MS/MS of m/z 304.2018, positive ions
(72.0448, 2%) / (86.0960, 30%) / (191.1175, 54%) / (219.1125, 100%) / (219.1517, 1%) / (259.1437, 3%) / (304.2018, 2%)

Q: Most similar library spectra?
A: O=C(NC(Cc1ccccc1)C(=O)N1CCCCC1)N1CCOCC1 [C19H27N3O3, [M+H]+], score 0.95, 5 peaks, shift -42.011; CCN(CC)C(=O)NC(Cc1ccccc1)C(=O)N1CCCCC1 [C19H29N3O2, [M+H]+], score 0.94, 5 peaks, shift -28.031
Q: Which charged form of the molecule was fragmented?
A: [M+H]+
Q: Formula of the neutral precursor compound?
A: C17H25N3O2
Q: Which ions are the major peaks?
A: 259.1437 C15H19N2O2+; 219.1125 C12H15N2O2+; 191.1175 C11H15N2O+; 86.0960 C5H12N+
Q: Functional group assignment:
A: amide; urea; benzene ring; piperidine
Q: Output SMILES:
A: CN(C)C(=O)NC(Cc1ccccc1)C(=O)N1CCCCC1
Q: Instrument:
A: Orbitrap ID-X
Q: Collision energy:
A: 15% (normalized)
